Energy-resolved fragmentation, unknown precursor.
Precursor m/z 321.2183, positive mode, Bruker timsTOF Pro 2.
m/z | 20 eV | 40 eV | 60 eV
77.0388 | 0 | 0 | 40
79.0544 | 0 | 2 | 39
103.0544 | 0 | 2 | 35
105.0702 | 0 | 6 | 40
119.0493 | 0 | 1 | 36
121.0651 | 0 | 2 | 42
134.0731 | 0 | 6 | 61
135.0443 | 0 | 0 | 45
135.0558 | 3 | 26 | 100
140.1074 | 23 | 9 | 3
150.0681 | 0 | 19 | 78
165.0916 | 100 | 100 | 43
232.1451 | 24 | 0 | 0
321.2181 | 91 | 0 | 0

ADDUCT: [M+H]+
FRAGMENTS: 232.1451 C15H20O2+; 165.0916 C10H13O2+; 150.0681 C9H10O2+; 140.1074 C8H14NO+; 135.0443 C8H7O2+; 134.0731 C9H10O+; 121.0651 C8H9O+; 119.0493 C8H7O+
FORMULA: C18H28N2O3
SMILES: COc1ccc(C(C)NC(=O)C2CCN(C)C(C)C2)cc1OC
